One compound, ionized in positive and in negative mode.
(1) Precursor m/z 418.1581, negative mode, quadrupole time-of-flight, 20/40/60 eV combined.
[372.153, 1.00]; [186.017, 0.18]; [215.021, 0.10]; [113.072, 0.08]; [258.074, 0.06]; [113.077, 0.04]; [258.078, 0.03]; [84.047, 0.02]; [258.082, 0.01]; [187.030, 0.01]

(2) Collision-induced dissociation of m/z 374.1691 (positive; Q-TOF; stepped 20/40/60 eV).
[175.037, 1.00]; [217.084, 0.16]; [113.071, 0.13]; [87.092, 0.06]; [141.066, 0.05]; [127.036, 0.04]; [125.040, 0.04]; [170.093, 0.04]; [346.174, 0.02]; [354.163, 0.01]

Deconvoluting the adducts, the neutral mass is 373.1599 from 418.1581 as [M+HCOO]-, 373.1618 from 374.1691 as [M+H]+.
Q: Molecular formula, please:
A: C17H22F3N3O3
Q: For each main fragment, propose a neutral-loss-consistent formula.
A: from the [M+H]+ precursor, 217.084 C11H12F3O+, 175.037 C8H6F3O+, 141.066 C6H9N2O2+, 113.071 C5H9N2O+, 87.092 C4H11N2+
Q: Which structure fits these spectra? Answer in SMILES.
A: CC(C)Oc1ccc(CNC(=O)N2CCNC(=O)C2C)c(C(F)(F)F)c1
